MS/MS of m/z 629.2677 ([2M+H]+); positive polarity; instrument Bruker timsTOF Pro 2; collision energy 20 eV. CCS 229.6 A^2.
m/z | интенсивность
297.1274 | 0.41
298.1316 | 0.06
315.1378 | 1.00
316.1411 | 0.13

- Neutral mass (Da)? 314.1300
- From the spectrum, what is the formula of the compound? C14H22N2O4S
